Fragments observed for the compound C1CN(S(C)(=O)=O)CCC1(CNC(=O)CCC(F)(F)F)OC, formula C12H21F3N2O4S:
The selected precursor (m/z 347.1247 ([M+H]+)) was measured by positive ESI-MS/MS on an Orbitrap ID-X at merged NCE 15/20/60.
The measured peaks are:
315.098:100% (C11H18F3N2O3S+)
174.058:57% (C7H12NO2S+)
96.080:50% (C6H10N+)
84.080:36% (C5H10N+)
208.094:34% (C9H13F3NO+)
94.065:26% (C6H8N+)
191.085:19% (C7H15N2O2S+)
95.073:15% (C6H9N+)
67.054:8% (C5H7+)
79.054:5% (C6H7+)
125.021:4% (C4H4F3O+)
77.019:3% (C3H3F2+)
